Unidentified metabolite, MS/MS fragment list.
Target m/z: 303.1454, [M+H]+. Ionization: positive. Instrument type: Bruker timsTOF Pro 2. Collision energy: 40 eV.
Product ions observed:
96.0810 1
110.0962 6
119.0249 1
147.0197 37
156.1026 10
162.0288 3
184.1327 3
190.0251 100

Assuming [M+H]+, subtracting the adduct gives 303.1454 - 1.0073 = 302.1381 Da for the neutral.
Within 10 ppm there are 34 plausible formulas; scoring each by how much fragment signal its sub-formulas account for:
C15H18N4O3 +0.8 ppm, 100%
C12H22ClF3N2O +2.8 ppm, 89%
C10H19ClN8O +3.6 ppm, 93%
C15H18N4O3 is favoured by the fragmentation data (+0.8 ppm; RDBE 9).
Explaining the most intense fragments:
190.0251 C8H4N3O3+, loss of C7H15N
147.0197 C7H3N2O2+, loss of C8H16N2O
110.0962 C7H12N+, loss of C8H7N3O3
These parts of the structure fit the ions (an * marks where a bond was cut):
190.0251 *C(=O)c1cnc2[nH]c(=O)[nH]c(=O)c2c1
110.0962 *N1CC(C)(C)C1(C)C
Pretty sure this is 6-(2,2,3,3-tetramethylazetidine-1-carbonyl)-1H,2H,3H,4H-pyrido[2,3-d]pyrimidine-2,4-dione, C15H18N4O3, SMILES CC1(C)CN(C(=O)c2cnc3[nH]c(=O)[nH]c(=O)c3c2)C1(C)C.
